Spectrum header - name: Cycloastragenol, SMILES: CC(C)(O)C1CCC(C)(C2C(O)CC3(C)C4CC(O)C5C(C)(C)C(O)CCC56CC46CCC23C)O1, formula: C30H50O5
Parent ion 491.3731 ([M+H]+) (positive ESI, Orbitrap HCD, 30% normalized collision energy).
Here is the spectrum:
m/z | 143.1062 | 125.0956 | 107.0850 | 71.0487 | 97.1007 | 109.1008 | 123.1164 | 419.3314 | 127.1113 | 437.3414 | 85.0644 | 185.1329 | 147.1160
Int. | 100 | 39 | 11 | 10 | 8 | 7 | 5 | 5 | 4 | 4 | 4 | 4 | 3
